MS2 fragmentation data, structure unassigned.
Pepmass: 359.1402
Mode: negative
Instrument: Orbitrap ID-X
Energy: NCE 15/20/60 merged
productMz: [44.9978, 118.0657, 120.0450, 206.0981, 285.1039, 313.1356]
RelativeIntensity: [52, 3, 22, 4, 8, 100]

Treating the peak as [M+HCOO]- leaves a neutral of 359.1402 - 44.9982 = 314.1420 Da.
Of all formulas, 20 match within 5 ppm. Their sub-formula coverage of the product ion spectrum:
C8H17F3N8O2 -2.1 ppm, 86%
C11H27N2O4PS -2.9 ppm, 86%
C18H19FN2O2 -3.4 ppm, 100%
C12H27ClN2O3S -3.5 ppm, 86%
Best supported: C18H19FN2O2, mass error -3.4 ppm, RDBE 10.
Annotated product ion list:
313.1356 C18H18FN2O2-, loss of formic acid from the adduct (CH2O2)
285.1039 C16H14FN2O2-, loss of C3H6O2 (methyl acetate or propionic acid)
120.0450 C7H6NO-, loss of C12H14FNO3
118.0657 C8H8N-, loss of C11H12FNO4
Assign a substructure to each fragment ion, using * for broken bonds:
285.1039 *OC(c1ccncc1)C(*)C(=O)NCc1ccc(C)c(F)c1
120.0450 *COC(*)c1ccncc1
118.0657 *NCc1ccc(C)c(*)c1
Identified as rac-(2R,3R)-N-[(3-fluoro-4-methylphenyl)methyl]-2-(pyridin-4-yl)oxolane-3-carboxamide (C18H19FN2O2); SMILES: Cc1ccc(CNC(=O)C2CCOC2c2ccncc2)cc1F
